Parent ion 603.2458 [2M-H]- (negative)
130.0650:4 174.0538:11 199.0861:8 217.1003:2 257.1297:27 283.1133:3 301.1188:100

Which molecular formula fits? C16H18N2O4
What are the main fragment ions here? 301.1188 C16H17N2O4-, 257.1297 C15H17N2O2-, 199.0861 C12H11N2O-
Putative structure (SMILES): Cn1cc(C(=O)N2CCOCC2CC(=O)O)c2ccccc21
MS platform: Bruker timsTOF Pro 2
CE: 60 eV
Collision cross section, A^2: 234.8
